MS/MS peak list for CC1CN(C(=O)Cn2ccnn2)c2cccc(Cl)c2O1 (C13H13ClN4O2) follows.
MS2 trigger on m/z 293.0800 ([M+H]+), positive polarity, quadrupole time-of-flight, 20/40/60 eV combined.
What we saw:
mz, rel. int.
146.0609, 100
160.0763, 41
161.0836, 37
189.0791, 59
196.0529, 35
222.0324, 40
293.0804, 40
Ion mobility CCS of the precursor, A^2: 170.2
